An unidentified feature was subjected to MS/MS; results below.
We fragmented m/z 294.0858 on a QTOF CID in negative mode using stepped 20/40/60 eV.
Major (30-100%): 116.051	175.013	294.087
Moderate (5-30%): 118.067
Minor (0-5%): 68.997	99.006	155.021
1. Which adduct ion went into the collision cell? [M-H]-
2. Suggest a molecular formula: C14H12F3N3O
3. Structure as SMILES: O=C(Cn1ccc(C(F)(F)F)n1)N1CCc2ccccc21
